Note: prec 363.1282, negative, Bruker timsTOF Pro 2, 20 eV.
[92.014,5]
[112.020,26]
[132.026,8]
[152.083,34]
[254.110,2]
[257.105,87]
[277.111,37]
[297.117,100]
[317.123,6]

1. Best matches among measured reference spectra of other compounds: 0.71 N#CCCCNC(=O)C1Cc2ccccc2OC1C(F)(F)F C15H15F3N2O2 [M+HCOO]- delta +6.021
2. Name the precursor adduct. [M+HCOO]-
3. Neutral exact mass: 318.1304
4. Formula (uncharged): C13H17F3N4O2
5. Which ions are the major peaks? 297.117 C13H15F2N4O2-, 277.111 C13H14FN4O2-, 257.105 C13H13N4O2-, 152.083 C7H10N3O-, 112.020 C5H3FNO-
6. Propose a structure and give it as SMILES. COCc1nc(C)cc(N2CC(C(N)=O)C(C(F)(F)F)C2)n1
